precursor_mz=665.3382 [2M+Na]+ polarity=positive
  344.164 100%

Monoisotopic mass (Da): 321.1740
Empirical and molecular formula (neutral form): C18H24FNO3
Precursor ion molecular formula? C36H48F2N2NaO6+
Instrument: Bruker timsTOF Pro 2
Which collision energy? 20/40/60 eV combined
Collision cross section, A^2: 262.9
